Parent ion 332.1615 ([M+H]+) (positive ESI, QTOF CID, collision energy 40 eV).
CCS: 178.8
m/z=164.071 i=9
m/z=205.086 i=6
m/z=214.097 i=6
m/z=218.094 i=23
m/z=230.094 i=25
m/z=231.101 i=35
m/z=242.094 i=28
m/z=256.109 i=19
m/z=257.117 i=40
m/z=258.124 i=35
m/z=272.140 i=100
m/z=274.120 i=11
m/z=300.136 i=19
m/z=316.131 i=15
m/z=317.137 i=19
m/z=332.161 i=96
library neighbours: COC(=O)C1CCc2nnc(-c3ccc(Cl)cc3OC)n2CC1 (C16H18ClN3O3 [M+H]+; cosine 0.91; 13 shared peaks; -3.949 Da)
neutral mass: 331.1532
formula: C17H21N3O4
fragments: 272.140 C15H18N3O2+, 258.124 C14H16N3O2+, 242.094 C13H12N3O2+
groups: ester, methoxy, benzene ring
smiles: COC(=O)C1CCc2nnc(-c3ccc(OC)cc3OC)n2CC1
name: methyl 3-(2,4-dimethoxyphenyl)-5H,6H,7H,8H,9H-[1,2,4]triazolo[4,3-a]azepine-7-carboxylate
